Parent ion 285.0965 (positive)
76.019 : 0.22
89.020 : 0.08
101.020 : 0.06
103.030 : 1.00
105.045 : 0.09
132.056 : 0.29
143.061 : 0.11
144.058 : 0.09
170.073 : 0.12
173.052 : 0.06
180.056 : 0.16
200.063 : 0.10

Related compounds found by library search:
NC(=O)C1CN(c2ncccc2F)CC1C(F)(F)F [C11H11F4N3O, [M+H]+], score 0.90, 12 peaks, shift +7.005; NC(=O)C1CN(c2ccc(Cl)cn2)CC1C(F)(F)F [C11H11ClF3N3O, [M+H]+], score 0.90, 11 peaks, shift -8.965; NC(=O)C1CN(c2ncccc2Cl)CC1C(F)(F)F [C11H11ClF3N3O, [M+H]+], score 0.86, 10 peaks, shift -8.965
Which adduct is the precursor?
[M+H]+
What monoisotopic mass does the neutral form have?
284.0885
Chemical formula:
C12H11F3N4O
Can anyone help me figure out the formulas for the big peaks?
143.061 C6H8FN2O+, 89.020 C4H3F2+, 76.019 C5H2N+
Assigned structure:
N#Cc1ccnc(N2CC(C(N)=O)C(C(F)(F)F)C2)c1
Common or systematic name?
(3S,4S)-1-(4-cyanopyridin-2-yl)-4-(trifluoromethyl)pyrrolidine-3-carboxamide
Instrument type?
Bruker timsTOF Pro 2
Energy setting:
60 eV
Collision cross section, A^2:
159.3
